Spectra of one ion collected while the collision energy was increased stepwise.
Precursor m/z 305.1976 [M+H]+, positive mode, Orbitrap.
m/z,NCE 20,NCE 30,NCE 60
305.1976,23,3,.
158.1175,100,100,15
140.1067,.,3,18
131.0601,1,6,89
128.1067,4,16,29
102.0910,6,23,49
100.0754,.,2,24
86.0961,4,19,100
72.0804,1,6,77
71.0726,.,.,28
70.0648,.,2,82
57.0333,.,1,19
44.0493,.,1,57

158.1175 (C8H16NO2+) dominates at low energy and 86.0961 (C5H12N+) at high energy.
1. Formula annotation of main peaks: 158.1175 C8H16NO2+; 140.1067 C8H14NO+; 131.0601 C8H7N2+; 128.1067 C7H14NO+; 102.0910 C5H12NO+; 100.0754 C5H10NO+; 86.0961 C5H12N+; 72.0804 C4H10N+
2. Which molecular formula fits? C16H24N4O2
3. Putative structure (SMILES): CC1COCC(CO)(CNCc2cccc3[nH]ncc23)N1C
